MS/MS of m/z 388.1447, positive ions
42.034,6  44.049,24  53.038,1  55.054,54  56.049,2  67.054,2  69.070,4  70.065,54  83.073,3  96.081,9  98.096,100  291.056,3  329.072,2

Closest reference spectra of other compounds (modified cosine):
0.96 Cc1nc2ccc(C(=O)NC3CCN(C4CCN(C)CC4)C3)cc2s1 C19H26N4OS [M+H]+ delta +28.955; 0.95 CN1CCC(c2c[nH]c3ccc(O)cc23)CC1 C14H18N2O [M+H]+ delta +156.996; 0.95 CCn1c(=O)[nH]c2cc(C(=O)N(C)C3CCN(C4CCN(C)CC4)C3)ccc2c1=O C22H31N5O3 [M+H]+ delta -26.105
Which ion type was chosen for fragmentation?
[M+H]+
Molecular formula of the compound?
C18H19ClFN7
Structure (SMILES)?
CN1CCC(Nc2ncc3ncnc(Nc4ccc(F)c(Cl)c4)c3n2)CC1
Compound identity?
Falnidamol
Instrument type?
Orbitrap ID-X
CE:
NCE 60%
